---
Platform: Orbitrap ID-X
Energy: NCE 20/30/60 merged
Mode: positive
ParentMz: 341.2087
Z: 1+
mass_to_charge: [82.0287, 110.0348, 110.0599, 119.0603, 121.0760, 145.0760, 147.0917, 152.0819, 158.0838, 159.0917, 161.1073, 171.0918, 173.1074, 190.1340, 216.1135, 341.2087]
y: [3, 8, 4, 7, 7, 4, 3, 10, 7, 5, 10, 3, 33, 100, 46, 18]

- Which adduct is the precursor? [M+H]+
- What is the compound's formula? C18H24N6O
- Which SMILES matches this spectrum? CC(C)n1cc(NC(=O)N2Cc3ncccc3N3CCCC3C2)cn1
